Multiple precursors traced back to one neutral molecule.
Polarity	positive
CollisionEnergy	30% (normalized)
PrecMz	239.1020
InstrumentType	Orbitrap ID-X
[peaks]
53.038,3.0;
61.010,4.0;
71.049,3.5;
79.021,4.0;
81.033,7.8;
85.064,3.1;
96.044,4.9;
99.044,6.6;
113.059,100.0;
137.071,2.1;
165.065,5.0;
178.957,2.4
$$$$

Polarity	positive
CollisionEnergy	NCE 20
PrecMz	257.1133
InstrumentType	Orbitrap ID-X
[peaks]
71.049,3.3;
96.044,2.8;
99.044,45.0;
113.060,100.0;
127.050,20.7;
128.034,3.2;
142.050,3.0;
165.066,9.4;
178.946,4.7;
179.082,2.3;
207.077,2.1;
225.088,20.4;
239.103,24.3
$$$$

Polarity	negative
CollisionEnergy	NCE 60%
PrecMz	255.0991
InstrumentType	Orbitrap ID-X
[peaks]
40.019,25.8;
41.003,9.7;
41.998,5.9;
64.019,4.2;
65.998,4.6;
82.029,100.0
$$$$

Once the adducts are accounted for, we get 256.1053 from 239.1020 as [M+H-H2O]+; 256.1060 from 257.1133 as [M+H]+; 256.1064 from 255.0991 as [M-H]-.
Chemical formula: C11H16N2O5
Major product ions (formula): from the [M+H-H2O]+ precursor, 165.065 C8H9N2O2+, 113.059 C6H9O2+, 99.044 C5H7O2+, 96.044 C5H6NO+, 81.033 C5H5O+
Please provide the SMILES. COCC(C)(CC(=O)O)NC(=O)c1cc(C)on1
